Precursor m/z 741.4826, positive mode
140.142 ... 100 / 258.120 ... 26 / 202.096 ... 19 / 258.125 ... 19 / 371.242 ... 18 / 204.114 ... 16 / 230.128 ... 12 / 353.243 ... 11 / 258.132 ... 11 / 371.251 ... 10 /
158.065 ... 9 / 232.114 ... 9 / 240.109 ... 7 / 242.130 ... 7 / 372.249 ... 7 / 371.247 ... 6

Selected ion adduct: [2M+H]+
Formula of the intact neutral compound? C21H30N4O2
Structure, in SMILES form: Cc1c(NC(=O)C(C)N2CC(C)CC(C)C2)c(=O)n(-c2ccccc2)n1C
Instrument: Bruker timsTOF Pro 2
Collision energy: 60 eV
Collision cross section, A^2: 273.6
